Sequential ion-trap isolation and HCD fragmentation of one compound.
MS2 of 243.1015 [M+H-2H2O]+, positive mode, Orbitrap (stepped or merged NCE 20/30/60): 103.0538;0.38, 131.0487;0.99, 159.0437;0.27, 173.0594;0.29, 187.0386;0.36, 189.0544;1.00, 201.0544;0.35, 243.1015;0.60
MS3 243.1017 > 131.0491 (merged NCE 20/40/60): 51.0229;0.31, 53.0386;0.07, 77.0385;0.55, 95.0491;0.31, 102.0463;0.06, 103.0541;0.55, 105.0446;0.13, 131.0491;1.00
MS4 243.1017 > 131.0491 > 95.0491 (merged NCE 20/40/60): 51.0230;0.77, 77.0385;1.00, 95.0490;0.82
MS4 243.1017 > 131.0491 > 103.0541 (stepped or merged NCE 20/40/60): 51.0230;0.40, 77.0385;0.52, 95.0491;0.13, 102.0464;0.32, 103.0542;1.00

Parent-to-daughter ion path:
C15H15O3+ -(C6H8O2)-> C9H7O+ -(C3)-> C6H7O+
C15H15O3+ -(C6H8O2)-> C9H7O+ -(CO)-> C8H7+
Formula: C15H18O5
Class: Coumarins and derivatives
Smiles: c1cc(OC)c(CC(O)C(C)(C)O)c2oc(=O)ccc12
Name: Meranzin
Reported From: Murraya paniculata, Phebalium tuberculosum, Murraya gleniei, Phebalium filifolium, among others
